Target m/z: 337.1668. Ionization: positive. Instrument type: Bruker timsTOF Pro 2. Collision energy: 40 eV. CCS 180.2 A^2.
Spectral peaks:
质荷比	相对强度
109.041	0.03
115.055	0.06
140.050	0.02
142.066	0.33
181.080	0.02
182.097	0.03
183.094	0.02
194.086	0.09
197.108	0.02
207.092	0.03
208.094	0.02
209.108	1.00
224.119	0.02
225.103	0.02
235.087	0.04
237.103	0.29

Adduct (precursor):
[M+H]+
What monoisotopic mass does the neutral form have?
336.1586
Formula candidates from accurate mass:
C14H23F3N4S (-0.1 ppm), C19H20N4O2 (+2.7 ppm), C9H21FN10OS (-2.8 ppm), C9H24N10S2 (-9.4 ppm); 43 CHNOPSFCl formulas within 10 ppm
Composition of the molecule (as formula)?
C19H20N4O2
Annotated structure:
OCc1cc2ccccc2nc1N1CCC(c2nc(C3CC3)no2)C1
